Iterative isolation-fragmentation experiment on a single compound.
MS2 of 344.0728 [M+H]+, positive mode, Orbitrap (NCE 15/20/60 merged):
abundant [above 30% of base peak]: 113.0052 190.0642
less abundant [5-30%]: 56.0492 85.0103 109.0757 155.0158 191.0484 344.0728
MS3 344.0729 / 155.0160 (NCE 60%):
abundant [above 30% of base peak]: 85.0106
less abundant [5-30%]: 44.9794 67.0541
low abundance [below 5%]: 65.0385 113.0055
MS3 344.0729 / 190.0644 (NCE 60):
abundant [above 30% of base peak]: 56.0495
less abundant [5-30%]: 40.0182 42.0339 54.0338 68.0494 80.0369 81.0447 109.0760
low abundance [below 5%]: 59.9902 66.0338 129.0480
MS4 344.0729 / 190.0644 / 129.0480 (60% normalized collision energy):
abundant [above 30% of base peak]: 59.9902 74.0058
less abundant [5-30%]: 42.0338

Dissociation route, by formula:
C13H18N3O4S2+, minus C6H11N3O2S gives C7H7O2S+
C13H18N3O4S2+, minus C7H6O2S gives C6H12N3O2S+, minus CH3NO2 gives C5H9N2S+
Q: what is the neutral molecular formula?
C13H17N3O4S2
Compound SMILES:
CCn1cc(S(=O)(=O)NC(CC(=O)O)c2ccsc2)nc1C
